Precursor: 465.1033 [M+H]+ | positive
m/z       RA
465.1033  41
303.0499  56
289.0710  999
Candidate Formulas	C22H25Cl2F3OS (+1.1 ppm), C21H20O12 (+1.2 ppm), C15H13FN10O7 (+1.6 ppm), C24H18F2N4S2 (+4.2 ppm); 205 CHNOPSFCl formulas within 5 ppm
Formula	C21H20O12
Smiles	O=C1CC(c2ccc(O)c(O)c2)Oc2cc(OC3OC(C(=O)O)C(O)C(O)C3O)cc(O)c21
Name	Eriodictyol 7-O-glucuronide
Main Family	Asteraceae
Instrument	Orbitrap ID-X
Collision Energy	15% (normalized)
